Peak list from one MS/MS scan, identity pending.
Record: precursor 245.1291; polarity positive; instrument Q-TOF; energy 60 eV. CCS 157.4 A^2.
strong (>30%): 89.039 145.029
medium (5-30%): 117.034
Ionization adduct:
[M+H]+
Neutral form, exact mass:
244.1212
Assign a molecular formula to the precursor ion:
C14H17N2O2+
Which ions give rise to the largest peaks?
145.029 C9H5O2+, 117.034 C8H5O+, 89.039 C7H5+
Deduce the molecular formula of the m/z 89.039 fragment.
C7H5+
Single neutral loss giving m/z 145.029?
C5H12N2
Elemental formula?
C14H16N2O2
Sum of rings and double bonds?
8
Substructure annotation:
amide, secondary amine, benzene ring, piperazine, furan
Inferred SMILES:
CC1CNCCN1C(=O)c1coc2ccccc12
